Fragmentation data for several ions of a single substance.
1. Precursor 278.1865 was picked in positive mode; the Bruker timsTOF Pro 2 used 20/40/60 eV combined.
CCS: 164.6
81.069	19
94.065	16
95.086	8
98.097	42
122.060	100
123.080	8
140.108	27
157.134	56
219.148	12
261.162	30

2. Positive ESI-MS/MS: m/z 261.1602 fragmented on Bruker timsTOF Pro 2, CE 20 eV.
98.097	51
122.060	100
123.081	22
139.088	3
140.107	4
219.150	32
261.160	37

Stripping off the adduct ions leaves 277.1792 from 278.1865 as [M+H]+; 277.1795 from 261.1602 as [M+H-NH3]+.
Q: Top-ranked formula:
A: C15H23N3O2
Q: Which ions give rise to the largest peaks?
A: from the [M+H]+ precursor, 261.162 C15H21N2O2+; 157.134 C8H17N2O+; 140.108 C8H14NO+; 122.060 C7H8NO+; 98.097 C6H12N+
Q: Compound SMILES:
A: Cc1cc(C)c(C(=O)NC2(CC(N)=O)CCCCC2)[nH]1
